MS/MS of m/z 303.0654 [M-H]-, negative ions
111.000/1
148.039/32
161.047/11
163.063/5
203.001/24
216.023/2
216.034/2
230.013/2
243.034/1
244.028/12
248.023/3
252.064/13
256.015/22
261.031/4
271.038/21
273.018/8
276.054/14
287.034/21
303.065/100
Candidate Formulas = C14H13ClN4O2 (-0.1 ppm), C11H22ClFO2S2 (-2.3 ppm), C12H12N6O2S (-5.2 ppm), C11H13FN2O7 (+6.6 ppm), C7H15F3N6S2 (-8.2 ppm); 68 CHNOPSFCl formulas within 10 ppm
Formula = C14H13ClN4O2
Rdbe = 10
Smiles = COc1ccc(Cl)cc1CNc1ncnc2onc(C)c12
Instrument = Bruker timsTOF Pro 2
Collision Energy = 20 eV
Ccs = 179.9
